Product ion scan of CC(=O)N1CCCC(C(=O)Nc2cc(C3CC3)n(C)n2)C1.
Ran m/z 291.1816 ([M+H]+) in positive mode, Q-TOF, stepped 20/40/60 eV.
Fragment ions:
<peak_mz>84.0817 112.0765 126.0922 138.1033 154.0871 231.1612 249.1713 291.1823</peak_mz>
<RelativeIntensity>0.554 1.000 0.242 0.719 0.395 0.249 0.150 0.910</RelativeIntensity>
<ann>"C5H10N+" "C6H10NO+" "C7H12NO+" "C7H12N3+" "C8H12NO2+" "C13H19N4+" "C13H21N4O+" "C15H23N4O2+"</ann>
Ion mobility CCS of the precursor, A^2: 170.3
